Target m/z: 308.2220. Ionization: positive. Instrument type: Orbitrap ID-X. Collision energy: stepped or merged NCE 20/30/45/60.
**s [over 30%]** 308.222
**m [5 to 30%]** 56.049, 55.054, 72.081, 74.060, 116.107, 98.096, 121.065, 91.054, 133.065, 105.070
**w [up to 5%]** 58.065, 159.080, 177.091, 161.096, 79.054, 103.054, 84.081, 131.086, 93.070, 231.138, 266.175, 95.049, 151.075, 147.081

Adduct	[M+H]+
Formula	C18H29NO3
Smiles	CC(C)NCC(O)COc1ccc(CCOCC2CC2)cc1
Name	Levobetaxolol
